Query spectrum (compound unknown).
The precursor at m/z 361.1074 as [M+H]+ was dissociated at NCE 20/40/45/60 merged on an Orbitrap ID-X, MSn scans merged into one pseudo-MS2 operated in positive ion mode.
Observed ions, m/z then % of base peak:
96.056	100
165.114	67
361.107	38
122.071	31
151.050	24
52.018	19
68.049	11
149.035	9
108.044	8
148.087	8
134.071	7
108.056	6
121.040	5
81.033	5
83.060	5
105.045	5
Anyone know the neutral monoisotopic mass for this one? 360.1005. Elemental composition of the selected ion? C15H17N6O3S+. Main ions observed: 165.114 C8H13N4+, 148.087 C8H10N3+, 134.071 C7H8N3+, 122.071 C6H8N3+, 108.056 C5H6N3+, 96.056 C4H6N3+, 83.060 C4H7N2+, 68.049 C4H6N+. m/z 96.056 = C4H6N3+. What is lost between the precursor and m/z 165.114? C7H4N2O3S. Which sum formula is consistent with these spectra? C15H16N6O3S. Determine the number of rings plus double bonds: 11. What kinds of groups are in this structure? sulfonamide; benzene ring; piperazine; imidazole. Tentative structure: O=c1[nH]c2ccc(S(=O)(=O)N3CCN(c4cccnn4)CC3)cc2[nH]1.
